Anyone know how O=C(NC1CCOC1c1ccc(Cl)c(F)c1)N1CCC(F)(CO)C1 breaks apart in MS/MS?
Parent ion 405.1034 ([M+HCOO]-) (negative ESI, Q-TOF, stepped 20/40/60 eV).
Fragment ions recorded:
BIG PEAKS (over 30%): [339.0918 [C16H17ClFN2O3-], 359.0979 [C16H18ClF2N2O3-]]
MID-SIZE PEAKS (5 to 30%): [80.0504 [C5H6N-], 128.9913 [C6H3ClF-], 159.0013, 240.0224]
SMALL PEAKS (up to 5%): [258.0320, 309.0789 [C15H15ClFN2O2-]]
